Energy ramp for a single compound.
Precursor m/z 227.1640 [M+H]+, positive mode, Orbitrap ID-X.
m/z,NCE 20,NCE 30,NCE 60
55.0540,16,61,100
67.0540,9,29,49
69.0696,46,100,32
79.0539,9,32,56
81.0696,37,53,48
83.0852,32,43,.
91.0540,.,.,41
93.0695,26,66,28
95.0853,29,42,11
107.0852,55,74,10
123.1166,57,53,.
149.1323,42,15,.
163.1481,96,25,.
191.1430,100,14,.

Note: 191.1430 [C13H19O+] is the top peak at low CE, replaced by 55.0540 [C4H7+] once the energy is high.
Question: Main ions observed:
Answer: 191.1430 C13H19O+; 163.1481 C12H19+; 149.1323 C11H17+; 123.1166 C9H15+; 107.0852 C8H11+; 95.0853 C7H11+; 93.0695 C7H9+; 91.0540 C7H7+
Question: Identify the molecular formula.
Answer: C13H22O3
Question: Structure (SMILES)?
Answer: CC(O)C(C)CCCCCC1C=CC(=O)O1
Question: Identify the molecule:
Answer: (2S)-2-[(6S)-7-hydroxy-6-methyloctyl]-2H-furan-5-one
